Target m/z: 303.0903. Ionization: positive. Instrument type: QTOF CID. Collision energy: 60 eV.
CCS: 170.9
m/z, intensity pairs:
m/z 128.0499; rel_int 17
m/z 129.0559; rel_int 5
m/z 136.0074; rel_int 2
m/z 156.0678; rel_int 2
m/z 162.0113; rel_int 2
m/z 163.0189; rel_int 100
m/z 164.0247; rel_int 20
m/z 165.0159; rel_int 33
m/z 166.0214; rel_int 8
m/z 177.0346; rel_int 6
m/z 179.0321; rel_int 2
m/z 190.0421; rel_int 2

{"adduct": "[M+H]+", "formula": "C16H15ClN2O2", "smiles": "C12CN(C(=O)c3ccnc4cc(Cl)ccc34)CCC1(O)C2"}
